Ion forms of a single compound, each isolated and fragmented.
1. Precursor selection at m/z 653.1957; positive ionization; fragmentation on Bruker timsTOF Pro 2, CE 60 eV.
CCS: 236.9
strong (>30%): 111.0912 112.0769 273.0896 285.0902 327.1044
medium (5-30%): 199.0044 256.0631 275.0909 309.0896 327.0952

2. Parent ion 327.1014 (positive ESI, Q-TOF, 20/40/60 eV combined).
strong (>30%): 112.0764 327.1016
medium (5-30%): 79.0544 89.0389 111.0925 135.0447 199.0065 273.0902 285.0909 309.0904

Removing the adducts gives 326.0942 from 653.1957 as [2M+H]+; 326.0941 from 327.1014 as [M+H]+.
{"formula": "C14H18N2O5S", "fragments": "from the [2M+H]+ precursor, 285.0902 C12H17N2O4S+; 273.0896 C11H17N2O4S+; 256.0631 C11H14NO4S+; 112.0769 C6H10NO+; 111.0912 C6H11N2+", "smiles": "CN1CCN(S(=O)(=O)c2ccc(CC(=O)O)cc2)CCC1=O"}
